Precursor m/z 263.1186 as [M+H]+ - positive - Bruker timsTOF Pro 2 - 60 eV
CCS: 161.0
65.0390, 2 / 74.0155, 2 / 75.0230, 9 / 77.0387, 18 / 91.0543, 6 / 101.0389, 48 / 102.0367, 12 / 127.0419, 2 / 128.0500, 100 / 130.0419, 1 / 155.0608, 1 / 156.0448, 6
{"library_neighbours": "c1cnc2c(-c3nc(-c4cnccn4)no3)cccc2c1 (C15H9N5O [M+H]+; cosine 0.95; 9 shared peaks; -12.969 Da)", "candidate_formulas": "C9H16ClFN6 (+1.6 ppm), C14H15FN2O2 (-1.6 ppm), C17H14N2O (+2.7 ppm), C9H15F5N2O (+3.3 ppm), C12H14F4N2 (+7.7 ppm); 18 CHNOPSFCl formulas within 10 ppm", "formula": "C17H14N2O", "rdbe": "12", "groups": "amide, benzene ring, pyridine", "smiles": "Cc1ccc(NC(=O)c2cccc3cccnc23)cc1"}
